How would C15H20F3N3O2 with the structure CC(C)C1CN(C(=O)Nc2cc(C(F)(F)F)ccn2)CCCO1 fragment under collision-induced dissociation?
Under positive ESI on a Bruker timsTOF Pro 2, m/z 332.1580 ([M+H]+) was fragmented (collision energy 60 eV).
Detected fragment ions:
[189.0275]=26 = C7H4F3N2O+
[164.0325]=6
[163.0485]=5 = C6H6F3N2+
[146.0217]=100 = C6H3F3N+
[126.0156]=20
[86.0610]=3 = C4H8NO+
[84.0454]=3 = C4H6NO+
